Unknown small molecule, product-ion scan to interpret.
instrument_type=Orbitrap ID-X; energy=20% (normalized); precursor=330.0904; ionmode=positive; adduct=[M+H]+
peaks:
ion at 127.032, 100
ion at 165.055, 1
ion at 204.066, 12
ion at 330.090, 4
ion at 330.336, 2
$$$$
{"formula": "C16H15N3O3S", "smiles": "COc1ccc(N2C(=O)CC(Sc3nccc(C)n3)C2=O)cc1"}
